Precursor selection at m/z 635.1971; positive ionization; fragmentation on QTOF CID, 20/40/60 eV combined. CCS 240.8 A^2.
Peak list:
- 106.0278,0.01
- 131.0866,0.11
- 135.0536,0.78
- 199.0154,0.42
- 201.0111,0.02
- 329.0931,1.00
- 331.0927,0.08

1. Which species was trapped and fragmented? [2M+Na]+
2. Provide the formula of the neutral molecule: C15H18N2O3S
3. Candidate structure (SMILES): CCc1nc(CS(=O)(=O)C2CCCc3ccccc32)no1
4. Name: 5-ethyl-3-[(1,2,3,4-tetrahydronaphthalene-1-sulfonyl)methyl]-1,2,4-oxadiazole
